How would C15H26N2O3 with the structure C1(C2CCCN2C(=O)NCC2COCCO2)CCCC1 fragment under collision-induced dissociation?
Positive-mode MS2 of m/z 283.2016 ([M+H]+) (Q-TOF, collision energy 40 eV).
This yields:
strong (>30%): 81.0706 [C6H9+] 166.1231 [C10H16NO+]
medium (5-30%): 79.0549 [C6H7+] 86.0604 [C4H8NO+] 93.0703 [C7H9+] 95.0860 [C7H11+] 100.0762 [C5H10NO+] 121.1015 [C9H13+] 122.0976 [C8H12N+] 123.1174 [C9H15+] 138.1284 [C9H16N+] 148.1125 [C10H14N+]
weak (<5%): 77.0393 [C6H5+] 96.0836 98.0602 [C5H8NO+] 110.0967 [C7H12N+] 120.0817 [C8H10N+] 123.0808 [C8H11O+] 149.0971 [C10H13O+]
Ion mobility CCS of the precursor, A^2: 167.7
